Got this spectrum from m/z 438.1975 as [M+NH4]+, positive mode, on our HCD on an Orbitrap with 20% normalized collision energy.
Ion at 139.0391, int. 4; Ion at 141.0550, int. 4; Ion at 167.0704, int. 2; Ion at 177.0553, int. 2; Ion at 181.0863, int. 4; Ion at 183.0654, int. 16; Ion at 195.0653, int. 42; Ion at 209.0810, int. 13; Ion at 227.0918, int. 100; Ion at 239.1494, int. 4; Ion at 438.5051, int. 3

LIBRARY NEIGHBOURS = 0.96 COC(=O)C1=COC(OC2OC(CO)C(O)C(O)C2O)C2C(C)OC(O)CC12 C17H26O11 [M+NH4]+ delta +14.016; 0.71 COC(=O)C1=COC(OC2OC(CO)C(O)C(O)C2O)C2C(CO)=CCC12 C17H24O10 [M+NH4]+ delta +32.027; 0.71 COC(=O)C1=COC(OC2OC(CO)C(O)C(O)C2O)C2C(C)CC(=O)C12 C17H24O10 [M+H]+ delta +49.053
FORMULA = C18H28O11
FRAGMENTS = 227.0918 C11H15O5+, 195.0653 C10H11O4+, 183.0654 C9H11O4+
CLASS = Organic oxygen compounds > Organooxygen compounds > Carbohydrates and carbohydrate conjugates
SMILES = COC(=O)C1=COC(OC2OC(CO)C(O)C(O)C2O)C2C(C)OC(OC)CC12
REPORTED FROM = Cornus officinalis, Sarracenia purpurea, Sarracenia alata
